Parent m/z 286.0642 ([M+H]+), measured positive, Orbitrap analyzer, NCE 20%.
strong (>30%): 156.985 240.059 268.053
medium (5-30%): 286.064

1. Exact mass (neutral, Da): 285.0568
2. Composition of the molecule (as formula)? C13H13ClFNO3
3. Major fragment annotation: 268.053 C13H12ClFNO2+, 240.059 C12H12ClFNO+, 156.985 C7H3ClFO+
4. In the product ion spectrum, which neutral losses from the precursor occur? H2O (water) to 268.053, CH2O2 (formic acid (or H2O + CO)) to 240.059
5. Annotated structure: O=C(O)C1CCCN(C(=O)c2cc(Cl)ccc2F)C1
